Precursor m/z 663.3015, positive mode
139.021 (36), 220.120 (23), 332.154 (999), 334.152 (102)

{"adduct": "[2M+H]+", "neutral_mass": "331.1467", "formula": "C16H21N5OS", "precursor_ion": "C32H43N10O2S2+", "fragments": "332.154 C16H22N5OS+; 139.021 C7H7OS+", "rdbe": "9", "smiles": "CCc1ccsc1C(=O)N1CC(N2CCn3c(C)nnc3C2)C1", "instrument": "Bruker timsTOF Pro 2", "collision_energy": "40 eV", "ccs": "241.9"}
